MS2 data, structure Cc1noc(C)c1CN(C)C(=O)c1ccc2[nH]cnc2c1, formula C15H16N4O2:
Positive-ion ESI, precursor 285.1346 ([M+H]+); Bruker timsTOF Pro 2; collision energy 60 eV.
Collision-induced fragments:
| m/z | rel. int. |
|---|---|
| 90.0343 | 45 |
| 92.0498 | 14 |
| 117.0450 | 100 |
| 118.0527 | 86 |
| 119.0604 | 49 |
| 143.0480 | 32 |
| 158.0714 | 10 |
